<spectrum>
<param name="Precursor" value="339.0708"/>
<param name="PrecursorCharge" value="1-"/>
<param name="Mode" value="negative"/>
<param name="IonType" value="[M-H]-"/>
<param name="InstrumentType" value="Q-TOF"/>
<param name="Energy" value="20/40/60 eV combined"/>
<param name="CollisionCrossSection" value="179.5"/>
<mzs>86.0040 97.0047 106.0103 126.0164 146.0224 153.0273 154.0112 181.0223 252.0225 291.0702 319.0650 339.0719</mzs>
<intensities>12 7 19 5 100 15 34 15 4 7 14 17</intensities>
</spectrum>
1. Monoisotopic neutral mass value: 340.0783
2. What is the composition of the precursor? C14H10F3N4O3-
3. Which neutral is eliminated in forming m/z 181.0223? C6H7FN2O2
4. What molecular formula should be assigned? C14H11F3N4O3
5. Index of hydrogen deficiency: 10
6. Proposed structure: O=C(NCc1nc(C2CC2)no1)C(=O)Nc1ccc(F)c(F)c1F
